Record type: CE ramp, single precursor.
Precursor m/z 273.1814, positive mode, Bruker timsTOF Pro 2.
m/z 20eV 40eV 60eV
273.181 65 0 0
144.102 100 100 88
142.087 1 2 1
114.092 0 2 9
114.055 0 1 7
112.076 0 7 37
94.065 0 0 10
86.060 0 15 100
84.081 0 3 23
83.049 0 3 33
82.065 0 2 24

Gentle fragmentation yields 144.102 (C7H14NO2+) as the main ion, while stronger fragmentation makes 86.060 (C4H8NO+) the main ion.
What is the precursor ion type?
[M+H]+
What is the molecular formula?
C13H24N2O4
Resolved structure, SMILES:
COC1CC(CO)N(CCC(=O)N2CCOCC2)C1
Which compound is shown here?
3-[(2S,4R)-2-(hydroxymethyl)-4-methoxypyrrolidin-1-yl]-1-(morpholin-4-yl)propan-1-one
